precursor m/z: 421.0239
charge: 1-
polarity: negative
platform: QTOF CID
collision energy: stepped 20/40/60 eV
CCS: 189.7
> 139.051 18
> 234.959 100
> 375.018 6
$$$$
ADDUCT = [M+HCOO]-
NEUTRAL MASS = 376.0260
FORMULA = C15H12ClF3N2O2S
FRAGMENTS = 375.018 C15H11ClF3N2O2S-, 234.959 C9H3ClF3S-, 139.051 C6H7N2O2-
SMILES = NC(=O)C1CCN(C(=O)c2sc3cc(C(F)(F)F)ccc3c2Cl)C1
